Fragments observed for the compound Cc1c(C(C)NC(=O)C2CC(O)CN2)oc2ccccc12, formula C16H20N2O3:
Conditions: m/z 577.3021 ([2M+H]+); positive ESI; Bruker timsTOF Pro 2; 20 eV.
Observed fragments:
131.0841 10
159.0815 30
160.1012 7
289.1564 100
CCS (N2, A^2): 221.7
